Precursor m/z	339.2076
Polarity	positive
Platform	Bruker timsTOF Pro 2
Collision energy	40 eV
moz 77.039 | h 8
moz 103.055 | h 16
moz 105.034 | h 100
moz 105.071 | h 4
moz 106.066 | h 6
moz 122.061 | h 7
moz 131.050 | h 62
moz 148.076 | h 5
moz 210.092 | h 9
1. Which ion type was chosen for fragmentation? [M+H]+
2. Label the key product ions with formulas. 210.092 C14H12NO+; 148.076 C9H10NO+; 131.050 C9H7O+; 122.061 C7H8NO+; 106.066 C7H8N+; 105.034 C7H5O+; 103.055 C8H7+; 77.039 C6H5+
3. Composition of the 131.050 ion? C9H7O+
4. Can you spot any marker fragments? 105.034 = benzoyl; 77.039 = phenyl
5. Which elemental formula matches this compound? C21H26N2O2
6. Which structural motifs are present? amide; benzene ring
7. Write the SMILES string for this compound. c1cccc(C(=O)NC(CC(=O)NC(C)(C)CC)c2ccccc2)c1
